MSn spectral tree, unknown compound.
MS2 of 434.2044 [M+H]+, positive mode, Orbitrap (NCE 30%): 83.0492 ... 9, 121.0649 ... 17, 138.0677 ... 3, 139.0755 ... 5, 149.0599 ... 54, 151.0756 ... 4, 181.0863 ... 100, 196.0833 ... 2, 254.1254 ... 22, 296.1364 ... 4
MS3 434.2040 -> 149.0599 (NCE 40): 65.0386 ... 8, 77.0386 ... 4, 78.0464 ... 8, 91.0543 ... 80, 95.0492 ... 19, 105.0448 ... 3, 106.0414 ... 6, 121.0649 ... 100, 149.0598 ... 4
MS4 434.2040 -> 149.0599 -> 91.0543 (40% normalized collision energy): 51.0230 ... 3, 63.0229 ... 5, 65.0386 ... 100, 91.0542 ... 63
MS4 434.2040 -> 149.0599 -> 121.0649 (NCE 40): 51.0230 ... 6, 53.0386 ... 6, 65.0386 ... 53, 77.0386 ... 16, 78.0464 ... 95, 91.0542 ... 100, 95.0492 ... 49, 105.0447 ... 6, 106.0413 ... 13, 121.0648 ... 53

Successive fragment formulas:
C20H28N5O6+ -(C11H19N5O4)-> C9H9O2+ -(C2H2O2)-> C7H7+
C20H28N5O6+ -(C11H19N5O4)-> C9H9O2+ -(CO)-> C8H9O+
Candidate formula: C20H27N5O6
Translate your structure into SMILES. COCCn1c(NC(CO)c2ccc(OC)c(OC)c2)nc2c1c(=O)n(C)c(=O)n2C
Known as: Sdz mks 492
